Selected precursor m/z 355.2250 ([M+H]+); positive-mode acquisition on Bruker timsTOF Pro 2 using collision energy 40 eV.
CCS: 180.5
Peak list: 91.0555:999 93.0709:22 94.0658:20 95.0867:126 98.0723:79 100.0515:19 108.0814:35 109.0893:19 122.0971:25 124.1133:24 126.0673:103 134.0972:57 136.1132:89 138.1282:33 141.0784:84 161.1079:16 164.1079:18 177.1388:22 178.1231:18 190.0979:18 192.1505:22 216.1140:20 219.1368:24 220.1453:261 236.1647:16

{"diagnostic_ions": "91.0555 = benzyl/tropylium", "formula": "C19H26N6O", "rdbe": "10", "smiles": "O=C(Cn1cnnn1)N1CCN(Cc2ccccc2)C2(CCCCC2)C1"}
